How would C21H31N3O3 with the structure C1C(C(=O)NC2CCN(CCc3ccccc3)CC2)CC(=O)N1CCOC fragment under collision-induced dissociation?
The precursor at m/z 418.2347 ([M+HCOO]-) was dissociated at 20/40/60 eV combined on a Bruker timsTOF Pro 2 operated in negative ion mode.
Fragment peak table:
153.103: 7 "C8H13N2O-", 181.098: 17 "C9H13N2O2-", 268.167: 10 "C13H22N3O3-", 285.162: 29 "C17H21N2O2-", 372.231: 100 "C21H30N3O3-"
Collision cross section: 212.3
